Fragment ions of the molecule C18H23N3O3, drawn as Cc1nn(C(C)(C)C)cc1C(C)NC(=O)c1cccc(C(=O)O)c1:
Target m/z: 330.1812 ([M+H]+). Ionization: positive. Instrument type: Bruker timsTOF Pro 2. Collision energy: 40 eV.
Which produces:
s > 30 %:
109.0768
m 5–30 %:
148.0402 149.0241
w ≤ 5 %:
83.0613 256.1088
Collision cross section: 187.8
